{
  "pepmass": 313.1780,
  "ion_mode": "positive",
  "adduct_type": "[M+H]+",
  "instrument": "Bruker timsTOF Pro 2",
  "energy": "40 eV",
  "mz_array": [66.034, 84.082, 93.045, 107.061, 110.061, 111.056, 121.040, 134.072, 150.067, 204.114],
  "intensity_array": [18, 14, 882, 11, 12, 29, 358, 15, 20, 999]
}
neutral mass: 312.1699
fragments: 204.114 C11H14N3O+, 121.040 C6H5N2O+, 93.045 C5H5N2+
formula: C16H20N6O
smiles: Cc1cnc(C(=O)N2CCCC2Cn2cc(C3CC3)nn2)cn1
